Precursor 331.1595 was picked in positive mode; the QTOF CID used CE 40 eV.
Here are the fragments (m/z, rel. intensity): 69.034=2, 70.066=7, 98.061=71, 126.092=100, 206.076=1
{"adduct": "[M+H]+", "formula": "C17H22N4OS", "smiles": "N1(CCCSc2nnc(-c3ccc(C)cc3)n2C)CCCC1=O"}
